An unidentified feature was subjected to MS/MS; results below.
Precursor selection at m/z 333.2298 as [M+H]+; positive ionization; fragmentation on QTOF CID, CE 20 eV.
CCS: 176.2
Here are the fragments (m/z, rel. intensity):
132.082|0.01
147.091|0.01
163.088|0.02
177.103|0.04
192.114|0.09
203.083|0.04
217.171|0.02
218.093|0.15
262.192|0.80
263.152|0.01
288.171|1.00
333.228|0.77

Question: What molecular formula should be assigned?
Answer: C18H28N4O2
Question: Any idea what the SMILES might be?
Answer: CCNC(=O)NC(=O)CNc1cccc2c1CN(C(C)C(C)C)C2
